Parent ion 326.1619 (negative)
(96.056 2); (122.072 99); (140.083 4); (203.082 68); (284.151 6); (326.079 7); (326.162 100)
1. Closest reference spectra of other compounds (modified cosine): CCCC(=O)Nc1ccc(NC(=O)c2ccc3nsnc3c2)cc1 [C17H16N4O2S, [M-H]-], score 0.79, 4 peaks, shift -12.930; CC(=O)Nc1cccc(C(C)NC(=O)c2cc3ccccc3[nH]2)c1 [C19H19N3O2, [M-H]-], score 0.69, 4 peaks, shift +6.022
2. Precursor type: [M-H]-
3. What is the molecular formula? C17H21N5O2
4. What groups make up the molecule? amide, benzene ring
5. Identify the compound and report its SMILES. CC(=O)N1CCc2cc(C(=O)NC(C)c3n[nH]c(CC)n3)ccc21
6. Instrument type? Orbitrap ID-X
7. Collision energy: NCE 20
